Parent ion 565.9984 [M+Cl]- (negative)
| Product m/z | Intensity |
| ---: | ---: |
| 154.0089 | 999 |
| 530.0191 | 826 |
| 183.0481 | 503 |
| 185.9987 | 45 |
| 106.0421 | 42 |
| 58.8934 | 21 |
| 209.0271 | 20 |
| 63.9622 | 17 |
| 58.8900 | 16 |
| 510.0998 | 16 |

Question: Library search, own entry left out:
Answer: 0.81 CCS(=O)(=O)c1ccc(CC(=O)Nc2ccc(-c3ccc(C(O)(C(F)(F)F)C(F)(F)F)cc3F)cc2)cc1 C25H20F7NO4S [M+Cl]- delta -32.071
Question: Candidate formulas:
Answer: C23H17NO10S2 (-0.7 ppm), C23H18Cl2F3NO4S (+0.8 ppm), C16H17ClF6NO8P (+1.0 ppm), C15H10F5N5O11 (-1.3 ppm), C15H16ClF6N3O7S (-2.2 ppm); 306 CHNOPSFCl formulas within 5 ppm
Question: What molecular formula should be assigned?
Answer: C23H18Cl2F3NO4S
Question: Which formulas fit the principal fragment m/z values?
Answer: 530.0191 C23H17Cl2F3NO4S-, 183.0481 C9H11O2S-
Question: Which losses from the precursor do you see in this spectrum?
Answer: ClH (hydrogen chloride) to 530.0191
Question: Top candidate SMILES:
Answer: CCS(=O)(=O)c1ccc(CC(=O)Nc2cc(Cl)c(-c3ccccc3OC(F)(F)F)c(Cl)c2)cc1
Question: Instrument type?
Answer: Orbitrap ID-X, MSn scans merged into one pseudo-MS2
Question: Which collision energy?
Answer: merged NCE 15/20/40/60
